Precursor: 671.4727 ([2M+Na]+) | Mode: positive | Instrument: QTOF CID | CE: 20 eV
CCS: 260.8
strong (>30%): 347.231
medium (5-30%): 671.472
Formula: C18H32N2O3
Precursor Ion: C36H64N4NaO6+
Fragments: 347.231 C18H32N2NaO3+
